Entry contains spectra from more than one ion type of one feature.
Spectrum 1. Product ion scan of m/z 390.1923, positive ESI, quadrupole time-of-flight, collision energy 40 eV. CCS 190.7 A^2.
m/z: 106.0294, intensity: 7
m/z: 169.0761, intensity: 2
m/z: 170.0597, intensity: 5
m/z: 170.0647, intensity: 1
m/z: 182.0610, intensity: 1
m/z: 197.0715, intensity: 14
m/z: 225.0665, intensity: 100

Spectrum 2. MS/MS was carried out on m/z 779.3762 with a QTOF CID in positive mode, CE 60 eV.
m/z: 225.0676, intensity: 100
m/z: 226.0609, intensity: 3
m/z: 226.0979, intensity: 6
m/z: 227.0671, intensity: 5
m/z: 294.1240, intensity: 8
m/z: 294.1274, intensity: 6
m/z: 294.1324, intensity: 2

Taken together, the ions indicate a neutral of 389.1850 from 390.1923 as [M+H]+, 389.1845 from 779.3762 as [2M+H]+.
- Formula: C22H23N5O2
- Peak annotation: from the [M+H]+ precursor, 225.0665 C13H9N2O2+, 197.0715 C12H9N2O+, 170.0597 C11H8NO+, 106.0294 C6H4NO+
- Write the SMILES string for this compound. Cc1n[nH]c(C)c1C1CCCN1C(=O)c1cccc(NC(=O)c2cccnc2)c1
